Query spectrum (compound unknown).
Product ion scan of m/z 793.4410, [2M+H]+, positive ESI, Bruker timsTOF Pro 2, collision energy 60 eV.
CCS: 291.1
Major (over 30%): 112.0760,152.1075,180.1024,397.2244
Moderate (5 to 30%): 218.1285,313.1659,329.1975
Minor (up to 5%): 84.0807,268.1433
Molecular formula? C22H28N4O3
Please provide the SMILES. CC(C)(C)c1nc(-c2ccc(NC(=O)C3CCN(C(=O)C4CC4)CC3)cc2)no1
Title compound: N-[4-(5-tert-butyl-1,2,4-oxadiazol-3-yl)phenyl]-1-cyclopropanecarbonylpiperidine-4-carboxamide
